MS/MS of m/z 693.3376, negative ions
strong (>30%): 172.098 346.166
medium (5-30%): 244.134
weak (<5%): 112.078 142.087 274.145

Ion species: [2M-H]-. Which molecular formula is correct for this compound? C19H25NO5. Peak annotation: 346.166 C19H24NO5-, 244.134 C15H18NO2-, 172.098 C8H14NO3-, 142.087 C7H12NO2-. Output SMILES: O=C(O)CCN(C(=O)CC1OCCc2ccccc21)C1CCOCC1. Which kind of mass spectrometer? Bruker timsTOF Pro 2. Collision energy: 20/40/60 eV combined. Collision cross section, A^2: 259.8.
